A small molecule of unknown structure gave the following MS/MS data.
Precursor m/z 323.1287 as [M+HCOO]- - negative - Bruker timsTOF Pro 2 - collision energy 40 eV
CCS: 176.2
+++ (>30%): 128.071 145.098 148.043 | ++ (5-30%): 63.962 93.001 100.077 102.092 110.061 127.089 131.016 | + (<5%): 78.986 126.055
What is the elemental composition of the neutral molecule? C11H22N2O4S
Structure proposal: CC(C)C(CO)NC(=O)NC1CCCS(=O)(=O)C1
